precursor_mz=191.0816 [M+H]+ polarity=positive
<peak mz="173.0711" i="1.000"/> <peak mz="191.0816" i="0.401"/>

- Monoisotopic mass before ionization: 190.0742
- Formula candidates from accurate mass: C10H10N2O2 (+0.5 ppm)
- Best-fit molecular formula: C10H10N2O2
- Main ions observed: 173.0711 C10H9N2O+
- Name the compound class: Diazanaphthalenes / Benzodiazines
- Output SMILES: CC(O)c1nc(=O)c2ccccc2[nH]1
- Which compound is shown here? Chrysogine
- What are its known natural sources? Penicillium chrysogenum, Gibberella pulicaris, Fusarium roseum
- Which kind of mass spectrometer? Orbitrap ID-X
- Which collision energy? 20% (normalized)
